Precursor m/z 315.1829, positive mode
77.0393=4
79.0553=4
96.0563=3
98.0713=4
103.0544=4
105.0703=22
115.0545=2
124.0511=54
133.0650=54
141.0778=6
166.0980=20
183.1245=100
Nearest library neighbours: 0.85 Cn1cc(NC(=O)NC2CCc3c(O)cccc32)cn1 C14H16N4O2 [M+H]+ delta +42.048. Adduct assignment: [M+H]+. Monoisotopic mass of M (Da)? 314.1743. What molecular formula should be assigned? C17H22N4O2. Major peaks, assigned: 183.1245 C8H15N4O+; 133.0650 C9H9O+; 124.0511 C5H6N3O+. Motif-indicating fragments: 77.0393 = phenyl. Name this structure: 1-(4-hydroxy-2,3-dihydro-1H-inden-1-yl)-3-[5-methyl-1-(propan-2-yl)-1H-pyrazol-3-yl]urea. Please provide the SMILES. Cc1cc(NC(=O)NC2CCc3c(O)cccc32)nn1C(C)C. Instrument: Bruker timsTOF Pro 2. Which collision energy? 20/40/60 eV combined. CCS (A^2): 179.5.
